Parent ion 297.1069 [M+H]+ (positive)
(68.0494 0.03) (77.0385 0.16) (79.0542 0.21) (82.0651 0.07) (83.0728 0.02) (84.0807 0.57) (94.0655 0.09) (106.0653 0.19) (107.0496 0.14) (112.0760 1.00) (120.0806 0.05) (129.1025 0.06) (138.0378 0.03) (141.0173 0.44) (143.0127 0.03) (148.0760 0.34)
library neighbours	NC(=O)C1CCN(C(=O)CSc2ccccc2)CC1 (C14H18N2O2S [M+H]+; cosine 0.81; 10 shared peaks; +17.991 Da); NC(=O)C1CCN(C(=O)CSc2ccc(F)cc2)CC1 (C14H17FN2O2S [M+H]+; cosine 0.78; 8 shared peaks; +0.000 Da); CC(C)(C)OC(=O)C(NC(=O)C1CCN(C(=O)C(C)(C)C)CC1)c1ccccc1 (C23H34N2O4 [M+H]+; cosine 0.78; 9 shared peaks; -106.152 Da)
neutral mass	296.0995
candidate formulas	C12H11F3N6 (-0.4 ppm), C14H17FN2O2S (+0.5 ppm), C12H19F2O4P (+2.4 ppm); 40 CHNOPSFCl formulas within 10 ppm
formula	C14H17FN2O2S
precursor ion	C14H18FN2O2S+
smiles	c1cc(F)cc(SCC(=O)N2CCC(C(N)=O)CC2)c1
instrument	Bruker timsTOF Pro 2
collision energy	40 eV
ccs	164.6
